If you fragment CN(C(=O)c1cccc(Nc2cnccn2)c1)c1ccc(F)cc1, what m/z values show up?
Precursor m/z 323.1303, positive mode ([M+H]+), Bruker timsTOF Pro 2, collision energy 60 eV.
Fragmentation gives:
strong (>30%): 170.0719 143.0610 116.0498 124.0562 169.0639 102.0340
medium (5-30%): 92.0495 96.0368 77.0385 97.0448 89.0385 95.0292
Collision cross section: 174.4
